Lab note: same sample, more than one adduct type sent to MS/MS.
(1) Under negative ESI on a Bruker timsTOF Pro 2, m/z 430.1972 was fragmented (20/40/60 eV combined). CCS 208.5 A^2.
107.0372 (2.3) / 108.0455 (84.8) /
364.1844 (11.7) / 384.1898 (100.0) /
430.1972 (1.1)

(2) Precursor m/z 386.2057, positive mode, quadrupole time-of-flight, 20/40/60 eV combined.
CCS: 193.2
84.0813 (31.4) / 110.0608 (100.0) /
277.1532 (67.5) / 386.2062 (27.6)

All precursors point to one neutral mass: 385.1990 from 430.1972 as [M+HCOO]-; 385.1984 from 386.2057 as [M+H]+.
{"formula": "C19H26F3N3O2", "fragments": "from the [M+H]+ precursor, 277.1532 C13H20F3N2O+, 84.0813 C5H10N+", "smiles": "Cc1cnccc1OC1CCN(C(=O)NC2CCCC(C(F)(F)F)C2)CC1"}
